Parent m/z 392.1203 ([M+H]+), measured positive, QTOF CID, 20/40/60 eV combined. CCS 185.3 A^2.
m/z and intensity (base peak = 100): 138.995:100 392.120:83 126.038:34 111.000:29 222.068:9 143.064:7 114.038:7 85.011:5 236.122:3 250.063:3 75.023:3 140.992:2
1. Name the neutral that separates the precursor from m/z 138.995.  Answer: C12H19N3OS
2. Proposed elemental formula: C19H22ClN3O2S
3. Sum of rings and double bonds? 10
4. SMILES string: c1(Cl)ccc(C(=O)N2CCC(C(=O)NCCc3csc(C)n3)CC2)cc1
